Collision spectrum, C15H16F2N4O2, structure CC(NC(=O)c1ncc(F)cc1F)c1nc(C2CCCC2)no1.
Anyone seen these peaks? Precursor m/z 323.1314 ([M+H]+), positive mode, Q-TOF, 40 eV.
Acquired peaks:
111.092 64 C6H11N2+
114.015 402 C5H2F2N+
132.026 22
142.011 999 C6H2F2NO+
167.042 29 C8H5F2N2+
185.053 109 C8H7F2N2O+
CCS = 173.0
